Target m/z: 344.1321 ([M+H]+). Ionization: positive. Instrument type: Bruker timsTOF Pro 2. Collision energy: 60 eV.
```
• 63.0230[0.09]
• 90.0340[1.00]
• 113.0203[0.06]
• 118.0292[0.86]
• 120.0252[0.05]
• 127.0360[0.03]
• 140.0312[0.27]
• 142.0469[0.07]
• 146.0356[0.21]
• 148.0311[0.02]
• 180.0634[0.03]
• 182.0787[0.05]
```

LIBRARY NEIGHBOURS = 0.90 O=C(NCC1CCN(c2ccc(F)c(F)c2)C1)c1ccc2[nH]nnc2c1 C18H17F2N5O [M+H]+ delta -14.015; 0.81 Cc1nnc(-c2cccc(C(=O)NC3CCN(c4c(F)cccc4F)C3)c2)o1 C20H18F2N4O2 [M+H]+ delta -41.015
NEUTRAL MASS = 343.1245
FORMULA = C17H15F2N5O
SMILES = O=C(NC1CCN(c2ccc(F)cc2F)C1)c1ccc2[nH]nnc2c1
